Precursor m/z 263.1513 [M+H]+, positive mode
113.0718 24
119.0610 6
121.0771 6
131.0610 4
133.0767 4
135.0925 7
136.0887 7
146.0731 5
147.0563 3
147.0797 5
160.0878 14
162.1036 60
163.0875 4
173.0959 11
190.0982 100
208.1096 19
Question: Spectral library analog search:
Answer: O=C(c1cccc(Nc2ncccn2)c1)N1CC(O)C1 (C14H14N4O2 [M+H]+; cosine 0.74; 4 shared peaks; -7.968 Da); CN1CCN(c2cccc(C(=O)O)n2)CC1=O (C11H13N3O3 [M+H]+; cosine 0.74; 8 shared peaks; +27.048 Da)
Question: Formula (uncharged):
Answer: C13H18N4O2
Question: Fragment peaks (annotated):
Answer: 208.1096 C10H14N3O2+; 190.0982 C10H12N3O+; 162.1036 C9H12N3+; 160.0878 C9H10N3+; 113.0718 C5H9N2O+
Question: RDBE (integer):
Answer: 7
Question: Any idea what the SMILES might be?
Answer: CN(C)C(=O)c1cc(N2CCN(C)C(=O)C2)ccn1
Question: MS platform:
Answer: Bruker timsTOF Pro 2
Question: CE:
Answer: 40 eV
